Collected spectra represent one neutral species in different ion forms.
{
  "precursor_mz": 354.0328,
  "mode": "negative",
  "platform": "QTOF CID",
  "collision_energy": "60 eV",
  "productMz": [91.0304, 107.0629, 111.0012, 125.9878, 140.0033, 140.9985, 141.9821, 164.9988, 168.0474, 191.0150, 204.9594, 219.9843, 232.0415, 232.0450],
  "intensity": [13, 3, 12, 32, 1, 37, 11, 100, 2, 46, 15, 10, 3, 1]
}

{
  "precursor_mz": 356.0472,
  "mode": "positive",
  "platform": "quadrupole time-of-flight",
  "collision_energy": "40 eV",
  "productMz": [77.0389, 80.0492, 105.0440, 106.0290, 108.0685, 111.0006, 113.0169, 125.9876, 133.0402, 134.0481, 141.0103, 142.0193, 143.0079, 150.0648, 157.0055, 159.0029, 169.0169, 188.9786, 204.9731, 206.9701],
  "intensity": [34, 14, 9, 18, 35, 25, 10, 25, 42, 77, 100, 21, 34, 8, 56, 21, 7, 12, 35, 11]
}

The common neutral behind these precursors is 355.0401 from 354.0328 as [M-H]-; 355.0399 from 356.0472 as [M+H]+.
Q: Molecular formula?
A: C14H14ClN3O4S
Q: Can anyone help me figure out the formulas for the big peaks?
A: from the [M+H]+ precursor, 204.9731 C7H6ClO3S+, 141.0103 C7H6ClO+, 133.0402 C7H5N2O+, 108.0685 C6H8N2+, 77.0389 C6H5+
Q: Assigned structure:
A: COc1ccc(S(=O)(=O)Nc2cccc(NC(N)=O)c2)cc1Cl
Q: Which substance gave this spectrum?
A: [3-(3-chloro-4-methoxybenzenesulfonamido)phenyl]urea
